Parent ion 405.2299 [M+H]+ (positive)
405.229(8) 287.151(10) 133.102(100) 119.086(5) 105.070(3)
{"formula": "C24H28N4O2", "smiles": "CC(C)c1ccc(Cn2nccc2NC(=O)C(=O)NC(C)(C)c2ccccc2)cc1", "instrument": "Bruker timsTOF Pro 2", "collision_energy": "20 eV", "ccs": "214.3"}
